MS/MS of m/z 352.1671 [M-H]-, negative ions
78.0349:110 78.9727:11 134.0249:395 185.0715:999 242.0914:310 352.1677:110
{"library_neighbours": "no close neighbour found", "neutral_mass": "353.1739", "formula": "C20H23N3O3", "fragments": "242.0914 C13H12N3O2-, 185.0715 C11H9N2O-, 134.0249 C7H4NO2-", "smiles": "C(C(=O)Nc1ccc(Oc2ccncc2)cc1)N1CCCCCCC1=O", "instrument": "Bruker timsTOF Pro 2", "collision_energy": "40 eV", "ccs": "196.7"}
